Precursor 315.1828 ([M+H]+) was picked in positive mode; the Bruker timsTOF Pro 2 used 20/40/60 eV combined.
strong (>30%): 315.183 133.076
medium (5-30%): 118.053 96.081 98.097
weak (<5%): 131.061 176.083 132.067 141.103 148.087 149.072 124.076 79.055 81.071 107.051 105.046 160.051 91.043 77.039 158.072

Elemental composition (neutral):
C17H22N4O2
Translate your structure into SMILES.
CCc1cnccc1-c1noc(C(NC(C)=O)C2CCCC2)n1
Title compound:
N-{cyclopentyl[3-(3-ethylpyridin-4-yl)-1,2,4-oxadiazol-5-yl]methyl}acetamide
